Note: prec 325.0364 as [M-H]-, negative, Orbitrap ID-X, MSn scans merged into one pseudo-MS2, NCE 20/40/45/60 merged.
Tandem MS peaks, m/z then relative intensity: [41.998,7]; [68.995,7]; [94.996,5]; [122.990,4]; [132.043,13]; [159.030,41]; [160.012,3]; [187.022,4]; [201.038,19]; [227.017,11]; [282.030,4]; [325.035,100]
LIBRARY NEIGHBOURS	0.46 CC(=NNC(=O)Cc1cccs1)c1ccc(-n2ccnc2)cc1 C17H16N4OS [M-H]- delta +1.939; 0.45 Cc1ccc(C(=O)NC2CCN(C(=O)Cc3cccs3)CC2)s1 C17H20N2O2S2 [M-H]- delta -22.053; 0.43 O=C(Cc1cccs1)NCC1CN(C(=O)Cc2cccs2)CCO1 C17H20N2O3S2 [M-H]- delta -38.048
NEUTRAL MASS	326.0449
FORMULA	C13H9F3N4OS
FRAGMENTS	227.017 C8H2F3N4O-; 201.038 C7H4F3N4-; 132.043 C6H4N4-; 122.990 C6H3OS-; 94.996 C5H3S-; 68.995 CF3-; 41.998 CNO-
SMILES	C(C(=O)Nc1cnc2cc(C(F)(F)F)nn2c1)c1cccs1
